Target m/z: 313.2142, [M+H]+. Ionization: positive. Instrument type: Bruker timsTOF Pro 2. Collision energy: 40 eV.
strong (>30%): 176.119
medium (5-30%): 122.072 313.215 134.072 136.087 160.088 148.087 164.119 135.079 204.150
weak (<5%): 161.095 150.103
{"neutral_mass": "312.2062", "precursor_ion": "C17H25N6+", "formula": "C17H24N6", "rdbe": "9", "smiles": "Cc1nc(C)c(C)c(N2CCCC(c3nncn3C3CC3)C2)n1", "name": "4-[3-(4-cyclopropyl-4H-1,2,4-triazol-3-yl)piperidin-1-yl]-2,5,6-trimethylpyrimidine"}
